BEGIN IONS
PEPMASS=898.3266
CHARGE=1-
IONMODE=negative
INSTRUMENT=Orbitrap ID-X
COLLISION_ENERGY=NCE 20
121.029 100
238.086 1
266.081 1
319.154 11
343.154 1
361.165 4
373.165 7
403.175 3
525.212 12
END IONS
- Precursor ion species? [M+HCOO]-
- Molecular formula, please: C47H51NO14
- Note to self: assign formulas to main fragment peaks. 525.212 C29H33O9-; 319.154 C18H23O5-; 121.029 C7H5O2-
- Suggested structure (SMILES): CC(=O)OC1C(=O)C2(C)C(O)CC3OCC3(OC(C)=O)C2C(OC(=O)c2ccccc2)C2(O)CC(OC(=O)C(O)C(NC(=O)c3ccccc3)c3ccccc3)C(C)=C1C2(C)C
- Which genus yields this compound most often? Taxus
